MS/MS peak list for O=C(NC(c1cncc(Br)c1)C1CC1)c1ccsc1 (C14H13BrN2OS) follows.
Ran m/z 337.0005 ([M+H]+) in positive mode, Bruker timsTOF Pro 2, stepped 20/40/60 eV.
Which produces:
337.001 <100> "C14H14BrN2OS+"
110.991 <52> "C5H3OS+"
209.992 <11> "C9H9BrN+"
130.066 <8> "C9H8N+"
157.961 <6> "C5H5BrN+"
194.968 <6> "C8H6BrN+"
207.976 <5> "C9H7BrN+"
225.003 <4> "C9H10BrN2+"
82.996 <3> "C4H3S+"
131.075 <3> "C9H9N+"
129.058 <3> "C9H7N+"
CCS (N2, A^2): 174.4
